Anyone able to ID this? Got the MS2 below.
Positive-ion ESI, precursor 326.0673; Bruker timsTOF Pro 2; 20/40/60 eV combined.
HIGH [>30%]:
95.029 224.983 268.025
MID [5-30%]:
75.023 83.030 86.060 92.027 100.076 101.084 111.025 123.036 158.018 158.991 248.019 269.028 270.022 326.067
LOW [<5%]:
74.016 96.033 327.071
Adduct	[M+H]+
Formula	C12H14F3NO4S
Groups	sulfonamide; benzene ring; morpholine; trifluoromethyl
Smiles	CC1COCCN1S(=O)(=O)c1ccccc1OC(F)(F)F
